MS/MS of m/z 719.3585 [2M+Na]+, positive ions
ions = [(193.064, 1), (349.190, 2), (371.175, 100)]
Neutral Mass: 348.1838
Formula: C22H24N2O2
Groups: amide, benzene ring, piperidine
Smiles: CC(=O)NCC1CCN(C(=O)c2ccc3c(c2)Cc2ccccc2-3)CC1
Name: N-{[1-(9H-fluorene-2-carbonyl)piperidin-4-yl]methyl}acetamide
Instrument: Bruker timsTOF Pro 2
Collision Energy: 40 eV
Ccs: 267.9
